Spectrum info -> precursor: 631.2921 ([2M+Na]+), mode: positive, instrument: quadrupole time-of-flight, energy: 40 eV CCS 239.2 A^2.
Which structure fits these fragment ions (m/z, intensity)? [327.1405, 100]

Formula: C13H19F3N4O
Fragments: 327.1405 C13H19F3N4NaO+
